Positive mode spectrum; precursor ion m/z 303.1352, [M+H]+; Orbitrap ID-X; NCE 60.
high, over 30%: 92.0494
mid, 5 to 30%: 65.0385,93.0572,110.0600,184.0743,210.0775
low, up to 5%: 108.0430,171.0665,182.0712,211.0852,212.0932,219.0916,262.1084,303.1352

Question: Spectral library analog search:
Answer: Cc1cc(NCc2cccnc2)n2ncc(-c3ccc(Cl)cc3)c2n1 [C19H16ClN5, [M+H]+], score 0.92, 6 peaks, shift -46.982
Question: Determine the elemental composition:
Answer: C17H14N6
Question: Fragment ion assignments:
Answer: 211.0852 C11H9N5+, 210.0775 C11H8N5+, 93.0572 C6H7N+, 92.0494 C6H6N+
Question: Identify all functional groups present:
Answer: benzene ring, pyridine, pyrimidine
Question: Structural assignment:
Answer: c1ccc(-c2cc(NCc3cccnc3)n3ncnc3n2)cc1
